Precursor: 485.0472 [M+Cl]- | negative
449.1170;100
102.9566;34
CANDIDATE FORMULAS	C13H23FN2O10S2 (0.0 ppm), C20H14F4N4O2S (+1.0 ppm), C17H10N10O6 (-1.5 ppm), C17H30Cl2FO2PS2 (-1.8 ppm), C10H21ClF5N6O2PS (-3.3 ppm); 191 CHNOPSFCl formulas within 5 ppm
FORMULA	C20H14F4N4O2S
INSTRUMENT	Orbitrap ID-X
COLLISION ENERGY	20% (normalized)
